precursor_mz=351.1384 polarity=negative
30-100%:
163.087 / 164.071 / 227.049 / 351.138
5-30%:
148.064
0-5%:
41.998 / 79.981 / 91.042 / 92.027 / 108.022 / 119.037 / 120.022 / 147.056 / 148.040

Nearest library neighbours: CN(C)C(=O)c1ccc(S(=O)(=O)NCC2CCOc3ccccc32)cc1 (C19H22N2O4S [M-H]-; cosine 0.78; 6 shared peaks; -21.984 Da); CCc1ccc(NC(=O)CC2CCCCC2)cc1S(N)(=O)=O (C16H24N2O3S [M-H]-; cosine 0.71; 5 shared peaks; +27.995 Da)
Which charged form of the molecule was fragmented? [M-H]-
Formula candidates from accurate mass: C17H24N2O4S (0.0 ppm), C17H30ClFS2 (-1.3 ppm), C15H26FO6P (+1.6 ppm); 37 CHNOPSFCl formulas within 5 ppm
Formula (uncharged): C17H24N2O4S
Label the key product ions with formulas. 227.049 C9H11N2O3S-
Characteristic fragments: 41.998 = cyanate
What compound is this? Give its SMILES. CN(C)C(=O)c1ccc(S(=O)(=O)NC(=O)C2C(C)(C)C2(C)C)cc1
Instrument: Orbitrap ID-X
Which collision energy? merged NCE 20/45/60
